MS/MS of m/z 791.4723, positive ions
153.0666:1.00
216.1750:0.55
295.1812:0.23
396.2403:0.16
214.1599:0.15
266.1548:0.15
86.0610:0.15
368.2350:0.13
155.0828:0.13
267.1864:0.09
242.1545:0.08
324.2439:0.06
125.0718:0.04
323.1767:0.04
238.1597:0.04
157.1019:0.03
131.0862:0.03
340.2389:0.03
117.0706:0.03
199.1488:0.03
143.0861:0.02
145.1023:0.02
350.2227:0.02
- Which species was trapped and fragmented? [2M+H]+
- Which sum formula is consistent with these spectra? C22H29N5O2
- Which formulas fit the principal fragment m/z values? 396.2403 C22H30N5O2+; 216.1750 C15H22N+; 214.1599 C15H20N+
- rdbe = 11
- Structure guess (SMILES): CN(C)C(=O)Cn1cc(C(=O)N2CCCC3(CCCCc4ccccc43)C2)nn1
- MS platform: Bruker timsTOF Pro 2
- Which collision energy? 60 eV
- CCS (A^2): 278.8
